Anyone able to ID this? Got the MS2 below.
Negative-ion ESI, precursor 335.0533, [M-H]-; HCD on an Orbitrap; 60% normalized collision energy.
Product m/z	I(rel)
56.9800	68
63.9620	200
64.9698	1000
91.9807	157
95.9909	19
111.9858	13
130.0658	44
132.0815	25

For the [M-H]- case the neutral comes to 335.0533 + 1.0073 = 336.0606 Da.
57 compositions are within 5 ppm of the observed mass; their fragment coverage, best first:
C15H16N2O3S2 +1.0 ppm, 100%
C12H17FN2O4S2 -2.4 ppm, 100%
C10H11F3N6O2S -3.1 ppm, 100%
C7H18ClFN6O2S2 +0.2 ppm, 98%
Result: C15H16N2O3S2 (+1.0 ppm, RDBE 9). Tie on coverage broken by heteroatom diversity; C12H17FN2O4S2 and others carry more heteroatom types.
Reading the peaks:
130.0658 C9H8N-, loss of C6H7NO3S2
91.9807 CH2NO2S-, loss of C14H13NOS
64.9698 HO2S-, loss of C15H14N2OS
63.9620 O2S-, loss of C15H15N2OS
The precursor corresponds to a C15H16N2O3S2 species with structure CNS(=O)(=O)c1csc(C(=O)N2CCc3cccc(C)c32)c1.
Similar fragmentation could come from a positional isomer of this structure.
